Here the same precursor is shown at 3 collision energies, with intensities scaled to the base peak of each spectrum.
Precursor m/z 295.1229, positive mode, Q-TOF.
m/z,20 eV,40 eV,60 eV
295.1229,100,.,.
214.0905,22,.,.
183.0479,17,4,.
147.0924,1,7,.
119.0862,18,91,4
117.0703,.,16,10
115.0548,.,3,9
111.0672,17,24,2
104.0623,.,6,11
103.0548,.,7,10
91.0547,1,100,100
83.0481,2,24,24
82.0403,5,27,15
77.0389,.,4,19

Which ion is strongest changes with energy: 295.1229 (C13H19N4O2S+) at the low end, 91.0547 (C7H7+) at the high end.
{"adduct": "[M+H]+", "fragments": "214.0905 C10H16NO2S+, 183.0479 C9H11O2S+, 119.0862 C9H11+, 117.0703 C9H9+, 111.0672 C4H7N4+, 104.0623 C8H8+, 103.0548 C8H7+, 91.0547 C7H7+", "formula": "C13H18N4O2S", "smiles": "CC(C)c1cccc(S(=O)(=O)N(C)Cc2nnc[nH]2)c1", "name": "N-methyl-3-(propan-2-yl)-N-[(4H-1,2,4-triazol-3-yl)methyl]benzene-1-sulfonamide"}
